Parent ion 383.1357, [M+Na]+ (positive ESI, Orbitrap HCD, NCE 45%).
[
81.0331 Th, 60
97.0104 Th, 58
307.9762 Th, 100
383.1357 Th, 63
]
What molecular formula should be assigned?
C14H24N4O5S
What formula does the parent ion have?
C14H24N4NaO5S+
Identify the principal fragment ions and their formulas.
81.0331 C5H5O+
Assigned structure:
COc1nn(C)cc1C(=O)NCC1(OC)CCN(S(C)(=O)=O)CC1
